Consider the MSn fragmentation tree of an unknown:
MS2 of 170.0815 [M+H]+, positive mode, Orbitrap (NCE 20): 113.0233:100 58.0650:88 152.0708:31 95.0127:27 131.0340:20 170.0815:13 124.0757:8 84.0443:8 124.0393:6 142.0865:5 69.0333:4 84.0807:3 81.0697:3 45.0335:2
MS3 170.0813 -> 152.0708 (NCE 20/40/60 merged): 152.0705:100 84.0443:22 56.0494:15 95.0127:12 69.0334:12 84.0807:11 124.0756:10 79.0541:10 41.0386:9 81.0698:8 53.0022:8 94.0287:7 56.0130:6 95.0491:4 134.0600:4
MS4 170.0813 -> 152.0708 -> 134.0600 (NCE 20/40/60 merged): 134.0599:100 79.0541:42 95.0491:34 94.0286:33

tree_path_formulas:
C8H12NO3+ -(H2O)-> C8H10NO2+ -(H2O)-> C8H8NO+
Question: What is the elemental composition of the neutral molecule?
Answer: C8H11NO3
Question: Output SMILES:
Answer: O=C(O)C1(C(=O)NC2CC2)CC1
